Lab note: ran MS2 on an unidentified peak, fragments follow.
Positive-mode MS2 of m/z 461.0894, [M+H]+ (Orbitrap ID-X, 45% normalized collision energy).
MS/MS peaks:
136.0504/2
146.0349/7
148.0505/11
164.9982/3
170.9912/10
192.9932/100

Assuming [M+H]+, subtracting the adduct gives 461.0894 - 1.0073 = 460.0821 Da for the neutral.
207 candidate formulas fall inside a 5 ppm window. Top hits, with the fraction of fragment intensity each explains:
C15H15ClF2N8O5 -0.2 ppm, 100%
C23H13FN4O6 +0.5 ppm, 100%
C15H14F6N4O6 +0.8 ppm, 100%
C21H15F3N4O3S +0.9 ppm, 100%
The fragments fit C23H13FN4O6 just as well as C21H15F3N4O3S, but the true formula is C21H15F3N4O3S (+0.9 ppm, RDBE 15).
Reading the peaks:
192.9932 C7H4F3OS+, loss of C14H12N4O2
170.9912 C7H4FO2S+, loss of C14H12F2N4O
148.0505 C7H6N3O+, loss of C14H10F3NO2S
146.0349 C7H4N3O+, loss of C14H12F3NO2S
Each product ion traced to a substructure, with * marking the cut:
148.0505 *C(=O)c1cnc2[nH]ncc2c1
146.0349 *C(=O)c1cnc2[nH]ncc2c1
Everything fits O=C(NCc1ccc(S(=O)(=O)c2cccc(C(F)(F)F)c2)cc1)c1cnc2[nH]ncc2c1, a C21H15F3N4O3S molecule.
